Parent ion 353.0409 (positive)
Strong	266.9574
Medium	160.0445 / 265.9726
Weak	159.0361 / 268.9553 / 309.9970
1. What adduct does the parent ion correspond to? [M+H]+
2. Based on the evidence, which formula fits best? C14H14BrFN4O
3. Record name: 1-[4-bromo-1-(4-fluorophenyl)-1H-pyrazole-3-carbonyl]piperazine
4. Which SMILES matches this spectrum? O=C(c1nn(-c2ccc(F)cc2)cc1Br)N1CCNCC1
5. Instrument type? Bruker timsTOF Pro 2
6. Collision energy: 40 eV
7. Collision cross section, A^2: 169.9
